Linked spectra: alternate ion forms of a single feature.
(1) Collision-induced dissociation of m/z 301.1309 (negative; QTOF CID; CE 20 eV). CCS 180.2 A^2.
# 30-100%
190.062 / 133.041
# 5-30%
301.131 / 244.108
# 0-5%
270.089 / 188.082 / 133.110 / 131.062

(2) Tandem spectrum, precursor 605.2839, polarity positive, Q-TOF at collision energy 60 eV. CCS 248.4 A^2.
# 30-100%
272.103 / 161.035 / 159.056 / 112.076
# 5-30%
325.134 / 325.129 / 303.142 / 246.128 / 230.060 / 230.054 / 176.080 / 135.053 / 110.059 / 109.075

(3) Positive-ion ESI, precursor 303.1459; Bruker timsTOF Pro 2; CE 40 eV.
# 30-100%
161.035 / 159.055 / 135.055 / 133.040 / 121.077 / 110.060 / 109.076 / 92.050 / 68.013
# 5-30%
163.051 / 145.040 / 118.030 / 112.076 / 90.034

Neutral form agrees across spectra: 302.1382 from 301.1309 as [M-H]-; 302.1383 from 605.2839 as [2M+H]+; 302.1386 from 303.1459 as [M+H]+.
- Molecular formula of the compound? C15H18N4O3
- Fragmentation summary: from the [2M+H]+ precursor, 112.076 C6H10NO+
- Resolved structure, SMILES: CNC(=O)Nc1cccc(NC(=O)c2cc(C(C)C)no2)c1
